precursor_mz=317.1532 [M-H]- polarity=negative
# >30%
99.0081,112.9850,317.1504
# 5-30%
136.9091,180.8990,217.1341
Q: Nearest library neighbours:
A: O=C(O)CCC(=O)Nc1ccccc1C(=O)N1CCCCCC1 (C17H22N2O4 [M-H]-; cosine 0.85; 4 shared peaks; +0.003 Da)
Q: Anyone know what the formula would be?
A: C15H19FN6O
Q: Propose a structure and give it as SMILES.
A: O=C(NCc1nnnn1-c1ccc(F)cc1)NC1CCCCC1
Q: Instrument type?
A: Orbitrap ID-X
Q: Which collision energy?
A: 20% (normalized)
